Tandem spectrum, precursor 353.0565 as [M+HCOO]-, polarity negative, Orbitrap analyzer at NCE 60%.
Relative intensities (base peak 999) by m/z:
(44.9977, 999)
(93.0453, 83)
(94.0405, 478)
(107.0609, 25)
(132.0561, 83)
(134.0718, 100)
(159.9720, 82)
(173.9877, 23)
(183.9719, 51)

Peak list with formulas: 159.9720 C6H4Cl2N-, 134.0718 C7H8N3-, 132.0561 C7H6N3-, 94.0405 C4H4N3-, 93.0453 C5H5N2-. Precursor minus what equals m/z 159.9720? C9H11N3O2. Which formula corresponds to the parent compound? C14H14Cl2N4. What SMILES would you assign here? Clc1ccc(N2CCC(Nc3cnccn3)C2)cc1Cl.
